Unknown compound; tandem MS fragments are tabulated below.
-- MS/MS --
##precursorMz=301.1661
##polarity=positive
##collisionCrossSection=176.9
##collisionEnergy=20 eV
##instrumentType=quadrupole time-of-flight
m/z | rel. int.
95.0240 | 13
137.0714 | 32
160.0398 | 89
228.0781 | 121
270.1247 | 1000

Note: [M+H]+ assumed; M = 301.1661 - 1.0073 = 300.1588 Da.
Elemental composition C16H20N4O2 (+0.7 ppm, RDBE 9), picked from 27 formulas within 10 ppm.
Peak-by-peak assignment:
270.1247 C15H16N3O2+, loss of methylamine (CH5N)
228.0781 C12H10N3O2+, loss of C4H11N
160.0398 C9H6NO2+, loss of C7H15N3
137.0714 C7H9N2O+, loss of C9H12N2O
Fragments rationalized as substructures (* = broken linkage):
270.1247 *C(=O)c1cc(C)ccc1NC(=O)c1ccnn1CCC
228.0781 *C(=O)c1cc(C)ccc1NC(=O)c1ccnn1*
160.0398 *C(=O)Nc1ccc(C)cc1C(*)=O
137.0714 *C(=O)c1ccnn1CCC
Verdict: N-[4-methyl-2-(methylcarbamoyl)phenyl]-1-propyl-1H-pyrazole-5-carboxamide, formula C16H20N4O2, SMILES c1cc(C(=O)Nc2ccc(C)cc2C(=O)NC)n(CCC)n1.
Closely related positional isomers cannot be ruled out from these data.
